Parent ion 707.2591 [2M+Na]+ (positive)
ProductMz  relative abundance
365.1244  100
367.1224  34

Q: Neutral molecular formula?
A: C16H23ClN2O4
Q: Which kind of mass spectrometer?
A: Bruker timsTOF Pro 2
Q: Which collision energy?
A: 40 eV
Q: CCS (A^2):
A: 263.0
